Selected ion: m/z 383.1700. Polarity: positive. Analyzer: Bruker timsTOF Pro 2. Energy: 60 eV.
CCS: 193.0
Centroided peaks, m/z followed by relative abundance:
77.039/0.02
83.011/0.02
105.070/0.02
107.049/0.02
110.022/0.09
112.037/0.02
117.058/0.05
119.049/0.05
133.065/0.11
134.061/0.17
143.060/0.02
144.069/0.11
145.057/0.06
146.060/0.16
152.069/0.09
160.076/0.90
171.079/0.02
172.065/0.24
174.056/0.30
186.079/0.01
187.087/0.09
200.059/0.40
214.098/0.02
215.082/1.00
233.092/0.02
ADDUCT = [M+H]+
NEUTRAL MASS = 382.1617
PRECURSOR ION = C18H22F3N4O2+
FRAGMENTS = 215.082 C12H11N2O2+; 200.059 C11H8N2O2+; 187.087 C11H11N2O+; 152.069 C6H9F3N+; 145.057 C6H7F2N2+; 110.022 C3H3F3N+
FORMULA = C18H21F3N4O2
RDBE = 9
GROUPS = amide, methoxy, tertiary amine, benzene ring, pyrrolidine, imidazole, trifluoromethyl
SMILES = COc1cccc(-c2nc(C(=O)NC3CCN(CC(F)(F)F)C3)c(C)[nH]2)c1
